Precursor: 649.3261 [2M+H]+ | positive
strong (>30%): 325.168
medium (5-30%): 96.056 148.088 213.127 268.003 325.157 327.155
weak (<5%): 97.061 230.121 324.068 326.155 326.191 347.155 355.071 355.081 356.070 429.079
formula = C18H20N4O2
precursor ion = C36H41N8O4+
smiles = c12ccccc1CC(C(=O)N1CCC(Nc3cccnn3)CC1)O2
instrument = Bruker timsTOF Pro 2
collision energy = 20/40/60 eV combined
